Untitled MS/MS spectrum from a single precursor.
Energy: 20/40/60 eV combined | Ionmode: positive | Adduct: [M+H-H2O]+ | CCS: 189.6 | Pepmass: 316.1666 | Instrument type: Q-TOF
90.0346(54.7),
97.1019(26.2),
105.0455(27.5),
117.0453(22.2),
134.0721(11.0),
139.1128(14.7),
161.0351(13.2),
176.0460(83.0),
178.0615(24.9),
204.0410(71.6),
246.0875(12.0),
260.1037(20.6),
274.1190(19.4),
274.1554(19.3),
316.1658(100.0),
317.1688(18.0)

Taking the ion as [M+H-H2O]+, the neutral mass is 316.1666 + 17.0033 = 333.1699 Da.
Exam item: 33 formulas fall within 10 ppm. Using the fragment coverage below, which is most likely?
C10H23N9O2S +1.0 ppm, 96%
C17H23N3O4 +3.1 ppm, 96%
C15H25F2N3OS +3.7 ppm, 90%
C12H24ClN7O2 +5.7 ppm, 91%
C16H26F2NO2P +8.9 ppm, 82%
Equal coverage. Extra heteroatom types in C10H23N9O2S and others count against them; C17H23N3O4 stands (+3.1 ppm, RDBE 8).
Assign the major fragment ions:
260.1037 C13H14N3O3+, loss of C4H8
204.0410 C9H6N3O3+, loss of C8H16
178.0615 C8H8N3O2+, loss of C9H14O
176.0460 C8H6N3O2+, loss of C9H16O
117.0453 C7H5N2+, loss of C10H17NO3
97.1019 C7H13+, loss of C10H9N3O3
90.0346 C6H4N+, loss of C11H18N2O3
Taken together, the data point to CCCC(O)(CCC)CC(=O)Nc1cccc(-c2noc(=O)[nH]2)c1 (C17H23N3O4).
